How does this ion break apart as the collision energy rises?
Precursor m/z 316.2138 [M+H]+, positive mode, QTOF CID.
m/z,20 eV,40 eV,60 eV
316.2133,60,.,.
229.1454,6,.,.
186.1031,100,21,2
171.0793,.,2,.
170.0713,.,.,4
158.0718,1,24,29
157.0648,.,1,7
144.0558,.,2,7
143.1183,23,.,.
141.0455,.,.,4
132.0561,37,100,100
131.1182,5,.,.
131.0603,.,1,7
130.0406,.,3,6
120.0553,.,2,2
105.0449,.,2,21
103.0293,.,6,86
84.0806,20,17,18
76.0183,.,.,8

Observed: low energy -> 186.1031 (C11H12N3+) base peak; high energy -> 132.0561 (C7H6N3+) base peak.
List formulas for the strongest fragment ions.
186.1031 C11H12N3+, 158.0718 C9H8N3+, 143.1183 C7H15N2O+, 132.0561 C7H6N3+, 105.0449 C6H5N2+, 103.0293 C6H3N2+, 84.0806 C5H10N+
Molecular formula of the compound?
C17H25N5O
Candidate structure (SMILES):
CC(C)NC(=O)CN(C)C1CCN(c2ccc(C#N)cn2)CC1
